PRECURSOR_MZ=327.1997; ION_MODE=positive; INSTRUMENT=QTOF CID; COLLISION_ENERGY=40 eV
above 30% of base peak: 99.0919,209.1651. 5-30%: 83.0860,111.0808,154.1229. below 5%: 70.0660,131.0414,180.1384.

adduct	[M+H]+
formula	C16H24F2N4O
groups	amide; tertiary amine; piperazine; imidazole
smiles	CC1(C)CC(C(=O)N2CCN(Cc3nccn3C(F)F)CC2)C1
